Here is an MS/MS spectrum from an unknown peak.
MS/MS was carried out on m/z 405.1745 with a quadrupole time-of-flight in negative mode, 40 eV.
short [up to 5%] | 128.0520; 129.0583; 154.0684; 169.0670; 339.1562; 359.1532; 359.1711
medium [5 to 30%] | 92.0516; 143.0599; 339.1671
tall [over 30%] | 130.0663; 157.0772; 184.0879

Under [M+HCOO]-, neutral M equals 405.1745 - 44.9982 = 360.1763 Da.
Elemental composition C19H22F2N4O (+0.4 ppm, RDBE 10), picked from 62 formulas within 10 ppm.
Going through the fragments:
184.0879 C11H10N3-, loss of C9H13F2NO3
157.0772 C10H9N2-, loss of C10H14F2N2O3
Fragment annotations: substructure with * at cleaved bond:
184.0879 *N1Cc2cnn(-c3ccccc3)c2C1
Compound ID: N-[4-(difluoromethyl)cyclohexyl]-1-phenyl-1H,4H,5H,6H-pyrrolo[3,4-c]pyrazole-5-carboxamide; molecular formula C19H22F2N4O; SMILES O=C(NC1CCC(C(F)F)CC1)N1Cc2cnn(-c3ccccc3)c2C1
